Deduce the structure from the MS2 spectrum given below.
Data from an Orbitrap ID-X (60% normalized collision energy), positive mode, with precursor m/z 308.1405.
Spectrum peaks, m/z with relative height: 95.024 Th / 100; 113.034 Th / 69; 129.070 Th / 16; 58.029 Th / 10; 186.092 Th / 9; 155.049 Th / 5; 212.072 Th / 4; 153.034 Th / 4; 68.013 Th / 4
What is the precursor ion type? [M+H]+
neutral_monoisotopic_mass: 307.1321
Ion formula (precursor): C18H18N3O2+
Annotated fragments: 129.070 C10H9+, 95.024 C4H3N2O+, 58.029 C2H4NO+
State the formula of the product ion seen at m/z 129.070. C10H9+
Which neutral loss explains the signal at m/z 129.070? C8H9N3O2
Which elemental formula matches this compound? C18H17N3O2
Count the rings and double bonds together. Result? 12
Compound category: Naphthalenecarboxylic acids and derivatives
Can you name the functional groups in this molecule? amide; alcohol; benzene ring; imidazole
Identify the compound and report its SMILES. CNC(=O)c1ccc2cc(C3(O)CCn4cncc43)ccc2c1
Assigned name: Orteronel
